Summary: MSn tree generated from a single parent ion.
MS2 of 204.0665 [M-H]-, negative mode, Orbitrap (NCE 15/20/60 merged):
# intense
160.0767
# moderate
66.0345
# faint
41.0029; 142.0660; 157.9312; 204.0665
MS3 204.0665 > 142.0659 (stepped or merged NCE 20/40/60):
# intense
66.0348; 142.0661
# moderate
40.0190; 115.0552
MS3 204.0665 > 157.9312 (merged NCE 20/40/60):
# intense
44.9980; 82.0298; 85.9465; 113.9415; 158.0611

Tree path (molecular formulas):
C11H10NO3- -(CH2O3)-> C10H8N-
{"formula": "C11H11NO3", "class": "Benzene and substituted derivatives", "smiles": "O=C(O)CC1CC(c2ccccc2)=NO1"}
